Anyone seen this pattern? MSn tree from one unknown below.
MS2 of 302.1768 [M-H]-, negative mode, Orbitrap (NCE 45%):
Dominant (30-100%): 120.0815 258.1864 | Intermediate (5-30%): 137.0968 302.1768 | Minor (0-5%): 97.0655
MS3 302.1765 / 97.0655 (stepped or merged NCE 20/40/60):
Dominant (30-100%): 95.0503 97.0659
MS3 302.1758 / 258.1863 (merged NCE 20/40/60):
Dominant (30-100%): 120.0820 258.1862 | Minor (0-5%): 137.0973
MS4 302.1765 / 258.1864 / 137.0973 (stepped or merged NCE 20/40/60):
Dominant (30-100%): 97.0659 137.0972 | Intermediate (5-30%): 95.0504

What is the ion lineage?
C18H24NO3-, minus C12H15NO2 gives C6H9O-
C18H24NO3-, minus CO2 gives C17H24NO-, minus C8H11N gives C9H13O-
What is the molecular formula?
C18H25NO3
Report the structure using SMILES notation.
Cc1ccc(NC(=O)C2CCC(C)(C(=O)O)C2(C)C)cc1C
